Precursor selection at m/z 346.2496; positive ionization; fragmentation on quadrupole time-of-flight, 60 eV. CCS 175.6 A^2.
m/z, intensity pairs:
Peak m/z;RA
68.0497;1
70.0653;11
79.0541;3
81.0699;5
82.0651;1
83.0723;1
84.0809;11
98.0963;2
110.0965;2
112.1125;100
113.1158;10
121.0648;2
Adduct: [M+H]+
Mass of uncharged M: 345.2416
Identify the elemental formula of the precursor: C20H32N3O2+
Identify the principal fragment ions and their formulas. 112.1125 C7H14N+, 84.0809 C5H10N+, 81.0699 C6H9+, 79.0541 C6H7+, 70.0653 C4H8N+
Determine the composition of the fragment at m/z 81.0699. C6H9+
Loss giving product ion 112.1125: C13H18N2O2
Which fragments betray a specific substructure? 84.0809 = tetrahydropyridinium (piperidine type)
Q: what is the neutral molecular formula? C20H31N3O2
rdbe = 7
Functional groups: amide, methoxy, tertiary amine, benzene ring, piperidine, piperazine
Translate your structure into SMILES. COc1cccc(CC(=O)N2CCN(CC3CCCCN3C)CC2)c1
